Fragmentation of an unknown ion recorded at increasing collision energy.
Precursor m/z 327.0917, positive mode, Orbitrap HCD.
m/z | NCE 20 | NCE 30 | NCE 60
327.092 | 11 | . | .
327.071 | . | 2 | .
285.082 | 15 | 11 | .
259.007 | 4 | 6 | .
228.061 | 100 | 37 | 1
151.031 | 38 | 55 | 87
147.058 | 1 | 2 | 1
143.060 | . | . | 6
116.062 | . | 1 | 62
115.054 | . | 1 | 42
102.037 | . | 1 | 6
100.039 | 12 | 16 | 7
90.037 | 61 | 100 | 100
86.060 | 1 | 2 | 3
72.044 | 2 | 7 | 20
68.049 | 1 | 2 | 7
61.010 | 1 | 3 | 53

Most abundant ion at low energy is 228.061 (C11H15ClNS+); at high energy it is 90.037 (C3H8NS+).
1. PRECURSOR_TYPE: [M+H]+
2. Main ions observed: 285.082 C13H18ClN2OS+, 228.061 C11H15ClNS+, 151.031 C9H8Cl+, 116.062 C9H8+, 115.054 C9H7+, 100.039 C4H6NO2+, 90.037 C3H8NS+, 72.044 C3H6NO+
3. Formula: C15H19ClN2O2S
4. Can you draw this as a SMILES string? C1(c2ccccc2Cl)CCN(C(=O)CNC(C)=O)CCS1
